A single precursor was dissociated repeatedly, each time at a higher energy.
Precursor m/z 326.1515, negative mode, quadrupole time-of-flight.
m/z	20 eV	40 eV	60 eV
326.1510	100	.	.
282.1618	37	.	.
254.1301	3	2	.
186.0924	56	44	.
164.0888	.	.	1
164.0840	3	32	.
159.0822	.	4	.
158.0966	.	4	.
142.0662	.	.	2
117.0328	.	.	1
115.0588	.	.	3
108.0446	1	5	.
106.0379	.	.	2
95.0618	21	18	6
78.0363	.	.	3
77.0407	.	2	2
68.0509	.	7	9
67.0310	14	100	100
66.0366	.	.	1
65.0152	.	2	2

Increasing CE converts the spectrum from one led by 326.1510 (C18H20N3O3-) to one led by 67.0310 (C3H3N2-).
1. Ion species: [M-H]-
2. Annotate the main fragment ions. 282.1618 C17H20N3O-; 186.0924 C12H12NO-; 164.0840 C8H10N3O-; 95.0618 C5H7N2-; 67.0310 C3H3N2-
3. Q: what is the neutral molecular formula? C18H21N3O3
4. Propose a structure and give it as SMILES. CCn1nccc1C(=O)N1CCC(c2ccccc2C(=O)O)CC1
